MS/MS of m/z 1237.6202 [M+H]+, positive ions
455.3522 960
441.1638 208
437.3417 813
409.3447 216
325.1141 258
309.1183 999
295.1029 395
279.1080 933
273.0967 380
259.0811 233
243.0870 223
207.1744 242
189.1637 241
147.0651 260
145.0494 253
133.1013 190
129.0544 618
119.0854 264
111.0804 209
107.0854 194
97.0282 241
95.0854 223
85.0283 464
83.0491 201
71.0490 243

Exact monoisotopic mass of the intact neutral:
1236.6139
What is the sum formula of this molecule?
C59H96O27
Precursor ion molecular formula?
C59H97O27+
Biosynthetic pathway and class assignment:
Terpenoids; Triterpenoids
Compound:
leiyemudanoside B
SMILES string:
CC1OC(OC2C(CO)OC(OCC3OC(OC(=O)C45CCC(C)(C)CC4C4=CCC6C7(C)CCC(OC8OCC(O)C(OC9OC(CO)C(O)C(O)C9O)C8O)C(C)(CO)C7CCC6(C)C4(C)CC5)C(O)C(O)C3O)C(O)C2O)C(O)C(O)C1O
Detected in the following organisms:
Akebia trifoliata, Akebia quinata
Instrument:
Orbitrap ID-X, MSn scans merged into one pseudo-MS2
Which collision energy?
NCE 15/20/40/60 merged
